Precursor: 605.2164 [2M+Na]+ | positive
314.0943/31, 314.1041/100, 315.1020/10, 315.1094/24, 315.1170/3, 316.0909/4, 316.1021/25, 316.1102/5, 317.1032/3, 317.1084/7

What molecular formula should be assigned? C15H18ClN3O. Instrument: Bruker timsTOF Pro 2. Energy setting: 60 eV. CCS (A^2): 248.7.
